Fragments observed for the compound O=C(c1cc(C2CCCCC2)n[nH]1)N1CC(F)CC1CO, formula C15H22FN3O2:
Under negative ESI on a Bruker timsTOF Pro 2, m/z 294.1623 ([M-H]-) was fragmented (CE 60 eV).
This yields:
S >30%	149.1087
M 5-30%	65.0153, 80.0511, 81.0457, 147.0933
W <5%	67.0307, 78.0349, 106.0677, 108.0826, 132.0810, 177.1047
